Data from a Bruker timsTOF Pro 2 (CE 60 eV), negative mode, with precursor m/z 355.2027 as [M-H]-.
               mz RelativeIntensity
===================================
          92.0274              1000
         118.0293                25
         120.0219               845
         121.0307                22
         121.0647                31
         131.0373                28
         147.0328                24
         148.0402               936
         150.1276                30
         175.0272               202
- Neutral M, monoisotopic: 356.2100
- Which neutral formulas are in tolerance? C21H28N2O3 (0.0 ppm), C11H26F2N8O3 (+1.1 ppm), C19H33O4P (-4.7 ppm), C17H24N8O (+7.5 ppm), C16H34F2N2S2 (-8.9 ppm); 40 CHNOPSFCl formulas within 10 ppm
- Which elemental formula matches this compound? C21H28N2O3
- Notes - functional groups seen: amide; benzene ring
- Candidate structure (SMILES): CCOc1ccc(C(=O)NCC(=O)NC23CC4CC(CC(C4)C2)C3)cc1
- Exam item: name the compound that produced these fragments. N-(adamantan-1-yl)-2-[(4-ethoxyphenyl)formamido]acetamide
